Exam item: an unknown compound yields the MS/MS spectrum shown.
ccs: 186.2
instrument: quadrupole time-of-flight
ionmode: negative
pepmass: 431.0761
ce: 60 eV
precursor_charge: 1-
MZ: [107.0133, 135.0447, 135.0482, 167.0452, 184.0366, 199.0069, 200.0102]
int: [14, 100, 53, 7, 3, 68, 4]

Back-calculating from [M+HCOO]-, 431.0761 - 44.9982 yields a neutral mass of 386.0779 Da.
198 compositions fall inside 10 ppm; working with C15H18N2O8S (-1.3 ppm; RDBE 8).
Key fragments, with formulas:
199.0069 C8H7O4S-, loss of C8H12N2O6
167.0452 C7H7N2O3-, loss of C9H12O7S
135.0447 C8H7O2-, loss of C8H12N2O8S
107.0133 C6H3O2-, loss of C10H16N2O8S
Possible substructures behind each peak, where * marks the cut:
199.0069 *S(=O)(=O)c1ccc2c(c1)OCCO2
167.0452 *C1CC(C(=O)OCC(N)=O)N(*)C1
135.0447 *c1ccc2c(c1)OCCO2
Identified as carbamoylmethyl (2S)-1-(2,3-dihydro-1,4-benzodioxine-6-sulfonyl)-4-hydroxypyrrolidine-2-carboxylate (C15H18N2O8S); SMILES: NC(=O)COC(=O)C1CC(O)CN1S(=O)(=O)c1ccc2c(c1)OCCO2
